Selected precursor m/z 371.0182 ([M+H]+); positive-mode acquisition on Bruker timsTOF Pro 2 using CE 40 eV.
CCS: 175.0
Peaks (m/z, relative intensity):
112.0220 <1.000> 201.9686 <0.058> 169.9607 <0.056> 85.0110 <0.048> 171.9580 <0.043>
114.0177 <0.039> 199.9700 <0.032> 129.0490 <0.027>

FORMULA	C13H15BrN4O2S
SMILES	c1(C(C)NC(=O)NCc2cc(Br)cnc2OC)cscn1
